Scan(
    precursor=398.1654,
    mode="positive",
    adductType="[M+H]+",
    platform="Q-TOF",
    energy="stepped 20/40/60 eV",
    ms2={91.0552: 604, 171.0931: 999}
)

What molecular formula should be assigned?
C20H23N5O2S
Indicative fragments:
91.0552 = benzyl/tropylium
Report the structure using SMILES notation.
O=S(=O)(c1cccnc1)N1CCN(Cc2cnn(Cc3ccccc3)c2)CC1
